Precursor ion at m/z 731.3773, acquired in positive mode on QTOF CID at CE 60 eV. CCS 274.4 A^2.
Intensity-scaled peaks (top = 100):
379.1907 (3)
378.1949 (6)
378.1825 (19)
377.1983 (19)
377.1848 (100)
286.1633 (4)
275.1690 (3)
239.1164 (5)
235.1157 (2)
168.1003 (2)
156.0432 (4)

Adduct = [2M+Na]+
Formula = C21H26N2O3
Rdbe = 10
Smiles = O=C(c1cnc2ccccc2c1)N1CCC(OCC2CCCCO2)CC1
